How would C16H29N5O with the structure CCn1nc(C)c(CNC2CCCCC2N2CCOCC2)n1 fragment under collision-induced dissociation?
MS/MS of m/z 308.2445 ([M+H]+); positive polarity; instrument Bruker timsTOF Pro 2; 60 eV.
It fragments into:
77.0391,0.03  79.0548,0.07  81.0703,0.09  86.0607,0.03  96.0561,1.00  98.0966,0.05  100.0759,0.09  124.0874,0.82  126.0918,0.21  168.1389,0.16
Ion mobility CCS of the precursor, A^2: 170.1
